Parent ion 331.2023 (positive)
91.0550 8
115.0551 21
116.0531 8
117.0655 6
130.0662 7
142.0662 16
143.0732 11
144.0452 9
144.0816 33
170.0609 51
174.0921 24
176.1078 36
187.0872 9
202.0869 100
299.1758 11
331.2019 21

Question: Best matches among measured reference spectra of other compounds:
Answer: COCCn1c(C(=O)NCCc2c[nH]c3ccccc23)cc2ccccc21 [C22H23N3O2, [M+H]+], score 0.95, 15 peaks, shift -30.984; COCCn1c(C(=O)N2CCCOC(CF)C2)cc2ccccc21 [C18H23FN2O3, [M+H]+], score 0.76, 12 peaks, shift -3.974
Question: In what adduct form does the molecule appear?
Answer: [M+H]+
Question: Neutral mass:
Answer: 330.1943
Question: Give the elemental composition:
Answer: C19H26N2O3
Question: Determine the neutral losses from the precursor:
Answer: CH4O (methanol) to 299.1758
Question: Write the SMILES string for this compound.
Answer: COCCn1c(C(=O)NC2CC(C)OC(C)C2)cc2ccccc21
Question: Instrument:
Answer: Bruker timsTOF Pro 2
Question: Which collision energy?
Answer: stepped 20/40/60 eV
Question: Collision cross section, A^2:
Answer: 186.3
